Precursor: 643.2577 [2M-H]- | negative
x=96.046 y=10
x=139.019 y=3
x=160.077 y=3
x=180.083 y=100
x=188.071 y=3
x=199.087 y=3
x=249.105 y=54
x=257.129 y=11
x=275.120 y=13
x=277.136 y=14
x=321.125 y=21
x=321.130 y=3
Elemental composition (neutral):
C16H19FN2O4
Assign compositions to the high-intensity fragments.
321.125 C16H18FN2O4-; 277.136 C15H18FN2O2-; 275.120 C15H16FN2O2-; 257.129 C15H17N2O2-; 249.105 C13H14FN2O2-; 199.087 C12H11N2O-; 180.083 C10H11FNO-
Which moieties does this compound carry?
carboxylic acid, amide, aniline nitrogen, benzene ring, morpholine, pyrrolidine, aryl fluoride
Assigned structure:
O=C(O)C1CCCN1C(=O)c1ccc(N2CCOCC2)c(F)c1
Instrument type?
Bruker timsTOF Pro 2
Energy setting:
60 eV
Collision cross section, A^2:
241.1
